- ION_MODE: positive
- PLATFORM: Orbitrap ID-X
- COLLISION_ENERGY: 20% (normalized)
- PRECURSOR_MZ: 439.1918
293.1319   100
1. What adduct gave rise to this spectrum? [M+H]+
2. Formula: C22H26N6O2S
3. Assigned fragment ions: 293.1319 C15H21N2O2S+
4. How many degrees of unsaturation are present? 13
5. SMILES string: O=S(=O)(c1ccc2c(c1)CCCC2)N1CCN(Cc2nnnn2-c2ccccc2)CC1
